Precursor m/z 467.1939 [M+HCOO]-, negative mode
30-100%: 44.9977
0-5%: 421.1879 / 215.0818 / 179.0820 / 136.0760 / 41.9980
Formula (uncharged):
C23H26N4O4
Compound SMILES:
CCOc1ccc(-c2ccc(=O)n(CCNC(=O)Nc3cc(C)ccc3OC)n2)cc1
Instrument:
Orbitrap ID-X
Collision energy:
NCE 20
